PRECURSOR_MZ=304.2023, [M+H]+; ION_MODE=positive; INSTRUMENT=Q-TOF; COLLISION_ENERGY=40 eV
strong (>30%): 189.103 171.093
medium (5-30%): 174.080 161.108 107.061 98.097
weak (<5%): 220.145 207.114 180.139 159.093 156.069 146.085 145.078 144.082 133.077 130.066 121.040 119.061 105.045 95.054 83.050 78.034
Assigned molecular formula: C17H25N3O2
Which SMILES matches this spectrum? CC1CN(c2ccccn2)CC1C(=O)N(C)CC1(CO)CC1
